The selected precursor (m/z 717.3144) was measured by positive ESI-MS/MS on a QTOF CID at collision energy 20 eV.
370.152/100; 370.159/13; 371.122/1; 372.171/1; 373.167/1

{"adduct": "[2M+Na]+", "formula": "C21H21N3O2"}
